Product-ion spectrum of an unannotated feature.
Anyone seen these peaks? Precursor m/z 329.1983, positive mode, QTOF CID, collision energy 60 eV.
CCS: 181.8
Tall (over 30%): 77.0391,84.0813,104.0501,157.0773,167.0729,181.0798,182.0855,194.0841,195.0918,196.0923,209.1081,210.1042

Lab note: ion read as [M+H]+, so M = 329.1983 - 1.0073 = 328.1910 Da.
Note: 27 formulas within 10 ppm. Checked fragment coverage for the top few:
C18H24N4O2 +3.3 ppm, 85%
C13H22F2N8 -7.7 ppm, 73%
C11H21FN10O +8.0 ppm, 85%
C23H24N2 -8.9 ppm, 73%
Coverage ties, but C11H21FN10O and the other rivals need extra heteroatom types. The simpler C18H24N4O2 is right (+3.3 ppm; RDBE 9).
The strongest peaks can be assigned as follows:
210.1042 C13H12N3+, loss of C5H13NO2
209.1081 C14H13N2+, loss of C4H12N2O2
195.0918 C13H11N2+, loss of C5H14N2O2
194.0841 C13H10N2+, loss of C5H15N2O2
182.0855 C12H10N2+, loss of C6H15N2O2
The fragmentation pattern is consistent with NC(=O)c1cn(-c2ccccc2)nc1C1CCCN(CCCO)C1, formula C18H24N4O2.
Mirror-image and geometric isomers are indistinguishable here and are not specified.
